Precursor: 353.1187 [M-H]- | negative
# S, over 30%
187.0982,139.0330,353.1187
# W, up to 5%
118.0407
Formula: C17H18N6OS
Smiles: N#Cc1ccc(N2CCN(C(=O)Nc3nc(C4CC4)cs3)CC2)nc1
Instrument: Orbitrap ID-X
Collision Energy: 20% (normalized)
